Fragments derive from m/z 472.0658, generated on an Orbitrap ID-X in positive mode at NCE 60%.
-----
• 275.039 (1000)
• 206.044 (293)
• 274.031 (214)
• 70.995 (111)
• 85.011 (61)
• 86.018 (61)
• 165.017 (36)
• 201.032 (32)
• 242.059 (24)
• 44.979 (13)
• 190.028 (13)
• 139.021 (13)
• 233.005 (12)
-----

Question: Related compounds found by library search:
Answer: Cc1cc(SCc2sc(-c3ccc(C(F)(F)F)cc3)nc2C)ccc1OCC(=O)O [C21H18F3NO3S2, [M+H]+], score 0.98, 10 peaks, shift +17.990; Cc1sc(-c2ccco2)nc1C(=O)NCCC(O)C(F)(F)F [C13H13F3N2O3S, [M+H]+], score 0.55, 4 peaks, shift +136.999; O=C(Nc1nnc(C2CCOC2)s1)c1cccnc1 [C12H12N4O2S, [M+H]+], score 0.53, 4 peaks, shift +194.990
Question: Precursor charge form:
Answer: [M+H]+
Question: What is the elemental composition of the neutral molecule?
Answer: C21H17F4NO3S2
Question: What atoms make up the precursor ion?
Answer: C21H18F4NO3S2+
Question: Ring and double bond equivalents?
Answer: 12
Question: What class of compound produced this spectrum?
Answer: Benzene and substituted derivatives / Phenoxyacetic acid derivatives
Question: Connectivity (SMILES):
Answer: Cc1cc(SCc2sc(-c3ccc(C(F)(F)F)c(F)c3)nc2C)ccc1OCC(=O)O
